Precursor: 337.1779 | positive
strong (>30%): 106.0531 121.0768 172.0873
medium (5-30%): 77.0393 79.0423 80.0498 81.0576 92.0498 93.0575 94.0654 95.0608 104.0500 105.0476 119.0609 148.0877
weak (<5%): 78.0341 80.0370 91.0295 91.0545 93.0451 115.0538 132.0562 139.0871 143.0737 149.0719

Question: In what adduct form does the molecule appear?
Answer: [M+H]+
Question: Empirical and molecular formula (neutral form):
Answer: C18H20N6O
Question: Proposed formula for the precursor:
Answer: C18H21N6O+
Question: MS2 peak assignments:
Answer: 172.0873 C10H10N3+, 121.0768 C7H9N2+, 106.0531 C6H6N2+
Question: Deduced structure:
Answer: CN(C)c1ccnc(C(=O)NCCc2nc(-c3ccccc3)n[nH]2)c1
Question: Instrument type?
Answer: Bruker timsTOF Pro 2
Question: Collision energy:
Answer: 60 eV
Question: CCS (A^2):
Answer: 180.2
